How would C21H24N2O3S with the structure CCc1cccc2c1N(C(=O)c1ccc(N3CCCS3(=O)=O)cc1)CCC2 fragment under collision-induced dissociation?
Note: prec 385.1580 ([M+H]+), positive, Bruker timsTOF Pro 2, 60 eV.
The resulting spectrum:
m/z  I
132.0450  1000
224.0380  394
104.0501  163
117.0579  69
160.0761  59
77.0394  47
78.0348  47
131.0731  28
